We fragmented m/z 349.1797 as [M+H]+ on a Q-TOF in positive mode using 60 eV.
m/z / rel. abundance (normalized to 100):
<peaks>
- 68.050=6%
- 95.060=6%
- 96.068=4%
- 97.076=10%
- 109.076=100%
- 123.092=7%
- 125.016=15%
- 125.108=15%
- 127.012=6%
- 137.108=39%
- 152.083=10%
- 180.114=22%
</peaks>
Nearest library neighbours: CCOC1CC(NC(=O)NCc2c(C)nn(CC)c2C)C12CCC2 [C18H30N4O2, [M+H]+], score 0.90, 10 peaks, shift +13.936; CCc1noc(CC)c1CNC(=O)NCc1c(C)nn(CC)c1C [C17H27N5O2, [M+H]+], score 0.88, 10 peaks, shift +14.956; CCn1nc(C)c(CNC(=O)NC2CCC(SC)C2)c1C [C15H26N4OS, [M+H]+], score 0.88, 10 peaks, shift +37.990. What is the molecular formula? C18H25ClN4O. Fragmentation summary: 180.114 C9H14N3O+; 152.083 C7H10N3O+; 137.108 C8H13N2+; 125.108 C7H13N2+; 125.016 C7H6Cl+; 123.092 C7H11N2+; 109.076 C6H9N2+; 97.076 C5H9N2+. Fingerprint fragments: 125.016 = chlorobenzyl. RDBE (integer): 8. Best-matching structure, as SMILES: CCN(Cc1cccc(Cl)c1)C(=O)NCc1c(C)nn(CC)c1C. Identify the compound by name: 1-[(3-chlorophenyl)methyl]-1-ethyl-3-[(1-ethyl-3,5-dimethyl-1H-pyrazol-4-yl)methyl]urea.
